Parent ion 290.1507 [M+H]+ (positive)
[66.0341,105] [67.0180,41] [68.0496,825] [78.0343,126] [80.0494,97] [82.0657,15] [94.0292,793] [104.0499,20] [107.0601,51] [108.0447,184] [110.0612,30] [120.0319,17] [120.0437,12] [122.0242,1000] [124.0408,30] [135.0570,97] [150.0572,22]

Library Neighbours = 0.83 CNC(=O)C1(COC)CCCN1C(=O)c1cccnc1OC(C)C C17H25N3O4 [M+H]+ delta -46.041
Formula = C15H19N3O3
Smiles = CCOc1ncccc1C(=O)N(C)Cc1c(C)noc1C
Instrument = Bruker timsTOF Pro 2
Collision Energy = 60 eV
Ccs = 165.8
